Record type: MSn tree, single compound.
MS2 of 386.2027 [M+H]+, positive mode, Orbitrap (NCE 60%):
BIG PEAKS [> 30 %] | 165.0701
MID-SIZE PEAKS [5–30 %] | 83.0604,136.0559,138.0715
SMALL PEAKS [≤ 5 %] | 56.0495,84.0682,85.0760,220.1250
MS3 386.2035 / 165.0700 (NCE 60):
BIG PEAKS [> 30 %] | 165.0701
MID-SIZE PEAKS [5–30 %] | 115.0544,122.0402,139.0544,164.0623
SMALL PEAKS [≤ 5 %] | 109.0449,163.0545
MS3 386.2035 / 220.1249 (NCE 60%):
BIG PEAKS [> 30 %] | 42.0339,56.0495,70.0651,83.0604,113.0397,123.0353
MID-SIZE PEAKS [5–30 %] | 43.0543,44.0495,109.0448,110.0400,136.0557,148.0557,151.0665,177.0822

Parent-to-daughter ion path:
C25H25FN3+, minus C12H16FN3 gives C13H9+
C25H25FN3+, minus C13H10 gives C12H15FN3+
Q: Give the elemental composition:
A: C25H24FN3
Q: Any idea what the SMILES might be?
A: CC(=NN1CCN(C2c3ccccc3-c3ccccc32)CC1)c1ccc(F)cc1
